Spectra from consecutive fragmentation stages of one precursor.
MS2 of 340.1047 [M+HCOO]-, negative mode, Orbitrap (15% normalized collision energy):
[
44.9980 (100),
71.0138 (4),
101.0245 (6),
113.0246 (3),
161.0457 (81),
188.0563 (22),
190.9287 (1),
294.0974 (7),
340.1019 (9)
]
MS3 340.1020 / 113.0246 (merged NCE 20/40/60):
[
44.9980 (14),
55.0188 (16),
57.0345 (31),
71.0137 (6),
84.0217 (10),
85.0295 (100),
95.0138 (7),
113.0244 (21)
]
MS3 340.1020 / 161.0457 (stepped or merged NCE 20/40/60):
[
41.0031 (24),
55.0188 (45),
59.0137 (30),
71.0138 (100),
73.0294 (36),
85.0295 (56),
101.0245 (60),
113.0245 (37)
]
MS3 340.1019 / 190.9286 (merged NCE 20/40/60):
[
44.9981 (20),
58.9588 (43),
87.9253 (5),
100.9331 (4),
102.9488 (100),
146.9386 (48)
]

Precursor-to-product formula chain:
C15H18NO8-, minus C10H13NO5 gives C5H5O3-
C15H18NO8-, minus C9H9NO3 gives C6H9O5-
Formula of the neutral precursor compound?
C14H17NO6
Chemotaxonomic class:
Organic oxygen compounds > Organooxygen compounds > Carbohydrates and carbohydrate conjugates
npclassifier:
Amino acids and Peptides > Amino acid glycosides > Cyanogenic glycosides
Elucidated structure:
N#CC(OC1OC(CO)C(O)C(O)C1O)c1ccccc1
Compound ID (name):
Prulaurasin
Source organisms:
Passiflora edulis, Sambucus nigra, Perilla frutescens, among others
